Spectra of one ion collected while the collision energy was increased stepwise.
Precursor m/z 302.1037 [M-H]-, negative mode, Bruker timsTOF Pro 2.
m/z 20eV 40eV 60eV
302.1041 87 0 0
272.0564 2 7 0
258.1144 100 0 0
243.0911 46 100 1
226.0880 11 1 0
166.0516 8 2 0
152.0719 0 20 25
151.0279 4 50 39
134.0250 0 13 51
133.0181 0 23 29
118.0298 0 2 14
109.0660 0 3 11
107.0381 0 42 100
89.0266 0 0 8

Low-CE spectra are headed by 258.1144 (C15H16NO3-); high-CE spectra are headed by 107.0381 (C6H5NO-).
fragments	258.1144 C15H16NO3-, 243.0911 C14H13NO3-, 226.0880 C14H12NO2-, 152.0719 C8H10NO2-, 151.0279 C7H5NO3-, 134.0250 C7H4NO2-, 133.0181 C7H3NO2-, 118.0298 C7H4NO-
formula	C16H17NO5
smiles	CCCc1occc1C(=O)Nc1ccc(C(=O)O)cc1OC
